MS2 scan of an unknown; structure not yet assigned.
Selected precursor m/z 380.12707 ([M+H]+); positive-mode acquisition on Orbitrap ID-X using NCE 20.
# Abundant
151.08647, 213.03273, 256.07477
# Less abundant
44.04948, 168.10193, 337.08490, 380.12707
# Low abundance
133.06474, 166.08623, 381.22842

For [M+H]+ the neutral molecule weighs 380.12707 - 1.0073 = 379.1198.
5 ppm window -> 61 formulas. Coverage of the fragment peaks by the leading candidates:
C19H18N5O2P 0.0 ppm, 100%
C17H21N3O5S -1.1 ppm, 100%
C18H14FN7O2 +1.3 ppm, 100%
C15H15F2N7O3 -1.7 ppm, 100%
C10H21N9O3S2 -2.9 ppm, 100%
Both C17H21N3O5S and C19H18N5O2P account for the product ions equally. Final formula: C17H21N3O5S (-1.1 ppm, RDBE 9).
Fragment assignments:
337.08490 C15H17N2O5S+, loss of C2H5N
256.07477 C10H14N3O3S+, loss of C7H8O2
213.03273 C8H9N2O3S+, loss of C9H13NO2
168.10193 C9H14NO2+, loss of C8H8N2O3S
151.08647 C8H11N2O+, loss of C9H11NO4S
44.04948 C2H6N+, loss of C15H16N2O5S
The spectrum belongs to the C17H21N3O5S compound COc1ccccc1OCCNS(=O)(=O)c1cc2n(c1)CCCNC2=O.
